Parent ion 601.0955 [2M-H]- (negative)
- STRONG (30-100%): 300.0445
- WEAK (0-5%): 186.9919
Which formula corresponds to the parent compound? C13H13ClFNO4
Precursor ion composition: C26H25Cl2F2N2O8-
Instrument: Bruker timsTOF Pro 2
CE: stepped 20/40/60 eV
Collision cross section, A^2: 222.7
